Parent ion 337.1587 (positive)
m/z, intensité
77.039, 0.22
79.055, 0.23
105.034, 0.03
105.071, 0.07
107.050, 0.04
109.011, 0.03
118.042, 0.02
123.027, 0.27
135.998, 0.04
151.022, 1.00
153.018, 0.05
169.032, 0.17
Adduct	[M+H]+
Candidate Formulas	C17H24N2O3S (+2.0 ppm), C15H26F2N2S2 (+2.6 ppm), C14H22F6O2 (-2.9 ppm), C9H21ClN10O2 (-6.9 ppm); 50 CHNOPSFCl formulas within 10 ppm
Formula	C17H24N2O3S
Precursor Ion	C17H25N2O3S+
Fragments	169.032 C8H9O2S+, 151.022 C8H7OS+, 123.027 C7H7S+, 79.055 C6H7+, 77.039 C6H5+
Diagnostic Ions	77.039 = phenyl
Smiles	CCS(=O)(=O)c1ccccc1CCNC(=O)C1CC(N)C2CC12
Name	rac-(1R,2R,4S,5S)-4-amino-N-{2-[2-(ethanesulfonyl)phenyl]ethyl}bicyclo[3.1.0]hexane-2-carboxamide
Instrument	Bruker timsTOF Pro 2
Collision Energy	60 eV
Ccs	173.2
